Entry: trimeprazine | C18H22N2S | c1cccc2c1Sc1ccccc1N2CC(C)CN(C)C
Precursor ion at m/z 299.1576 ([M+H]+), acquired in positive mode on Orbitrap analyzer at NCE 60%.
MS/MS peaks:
42.0337	2
58.0648	100
100.1117	19
179.0730	3
180.0807	13
212.0529	4
